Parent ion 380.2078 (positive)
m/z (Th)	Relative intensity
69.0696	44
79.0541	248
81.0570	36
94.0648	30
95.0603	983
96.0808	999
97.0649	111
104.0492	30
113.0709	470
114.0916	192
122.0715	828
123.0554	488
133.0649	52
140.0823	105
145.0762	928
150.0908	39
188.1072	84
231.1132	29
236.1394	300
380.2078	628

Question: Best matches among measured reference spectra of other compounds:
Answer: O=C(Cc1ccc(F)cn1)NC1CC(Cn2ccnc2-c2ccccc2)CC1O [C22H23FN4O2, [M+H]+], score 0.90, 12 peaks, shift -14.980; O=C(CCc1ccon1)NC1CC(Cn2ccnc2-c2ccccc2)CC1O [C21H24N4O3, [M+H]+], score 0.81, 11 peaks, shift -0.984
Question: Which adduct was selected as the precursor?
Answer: [M+H]+
Question: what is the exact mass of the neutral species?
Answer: 379.2008
Question: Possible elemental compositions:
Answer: C21H25N5O2 (-0.8 ppm), C13H29N7O4S (+0.9 ppm), C12H27FN9O2P (-1.1 ppm), C18H34FNO2S2 (-2.6 ppm); 22 CHNOPSFCl formulas within 5 ppm
Question: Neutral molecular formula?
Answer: C21H25N5O2
Question: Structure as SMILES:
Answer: Cc1cc(CC(=O)NC2CC(Cn3ccnc3-c3ccccc3)CC2O)n[nH]1
Question: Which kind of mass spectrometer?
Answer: Orbitrap ID-X
Question: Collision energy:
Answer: merged NCE 20/45/60
